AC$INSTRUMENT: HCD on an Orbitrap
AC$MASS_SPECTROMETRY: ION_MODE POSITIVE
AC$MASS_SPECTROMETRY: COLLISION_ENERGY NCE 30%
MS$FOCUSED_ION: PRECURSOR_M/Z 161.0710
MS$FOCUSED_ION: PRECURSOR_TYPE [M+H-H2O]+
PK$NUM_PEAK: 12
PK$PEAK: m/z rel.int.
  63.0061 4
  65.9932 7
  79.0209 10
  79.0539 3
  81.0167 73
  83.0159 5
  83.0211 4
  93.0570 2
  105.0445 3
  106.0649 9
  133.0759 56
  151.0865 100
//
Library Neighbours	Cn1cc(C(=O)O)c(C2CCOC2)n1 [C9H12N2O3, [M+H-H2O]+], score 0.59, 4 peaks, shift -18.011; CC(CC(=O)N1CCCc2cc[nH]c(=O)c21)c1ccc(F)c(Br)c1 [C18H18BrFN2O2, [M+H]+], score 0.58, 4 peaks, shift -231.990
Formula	C9H10N2O2
Precursor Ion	C9H9N2O+
Fragments	133.0759 C8H9N2+, 106.0649 C7H8N+
Groups	carboxylic acid, pyridine
Smiles	O=C(O)c1ccc2c(n1)CCCN2
